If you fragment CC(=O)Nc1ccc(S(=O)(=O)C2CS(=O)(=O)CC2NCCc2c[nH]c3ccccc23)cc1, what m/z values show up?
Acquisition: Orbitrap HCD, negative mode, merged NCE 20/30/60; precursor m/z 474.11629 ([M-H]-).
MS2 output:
# moderate (5 to 30%)
432.10330 [C20H22N3O4S2-] 63.96170 [O2S-] 92.04972 [C6H6N-] 64.96950 [HO2S-] 182.02655 [C8H8NO2S-] 474.11380 [C22H24N3O5S2-] 129.05733 [C9H7N-] 133.05225 [C8H7NO-] 366.12585 [C20H20N3O2S-] 224.03690
# major (over 30%)
156.01113 [C6H6NO2S-] 185.10691 [C12H13N2-]
